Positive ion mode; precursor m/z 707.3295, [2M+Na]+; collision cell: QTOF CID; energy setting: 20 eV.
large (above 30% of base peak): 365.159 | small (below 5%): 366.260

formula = C18H22N4O3
